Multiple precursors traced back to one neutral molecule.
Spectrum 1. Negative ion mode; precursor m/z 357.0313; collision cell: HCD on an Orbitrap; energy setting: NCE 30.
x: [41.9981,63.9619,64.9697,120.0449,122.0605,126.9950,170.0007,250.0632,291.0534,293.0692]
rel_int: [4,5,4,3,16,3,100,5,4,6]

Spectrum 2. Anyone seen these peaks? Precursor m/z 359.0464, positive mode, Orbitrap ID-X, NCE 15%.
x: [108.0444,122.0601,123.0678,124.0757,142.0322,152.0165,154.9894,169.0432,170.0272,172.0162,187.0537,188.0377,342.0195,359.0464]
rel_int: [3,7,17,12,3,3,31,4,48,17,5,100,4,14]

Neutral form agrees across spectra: 358.0386 from 357.0313 as [M-H]-; 358.0391 from 359.0464 as [M+H]+.
Which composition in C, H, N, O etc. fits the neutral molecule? C14H15ClN2O5S
Major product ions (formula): from the [M+H]+ precursor, 188.0377 C7H10NO3S+; 172.0162 C7H7ClNO2+; 170.0272 C7H8NO2S+; 154.9894 C7H4ClO2+; 124.0757 C7H10NO+
Output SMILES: C1(C(N)=O)CCS(=O)(=O)C12CN(C(=O)c1ccc(Cl)c(O)c1)C2
